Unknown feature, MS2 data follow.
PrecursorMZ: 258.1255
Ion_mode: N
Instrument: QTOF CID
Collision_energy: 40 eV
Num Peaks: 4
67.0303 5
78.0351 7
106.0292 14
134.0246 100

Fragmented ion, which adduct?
[M-H]-
What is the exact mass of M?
259.1321
Propose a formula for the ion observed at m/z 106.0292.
C6H4NO-
Assigned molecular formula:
C14H17N3O2
DBE:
8
Any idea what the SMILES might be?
c1cc(NC(=O)CCn2cccn2)ccc1OCC
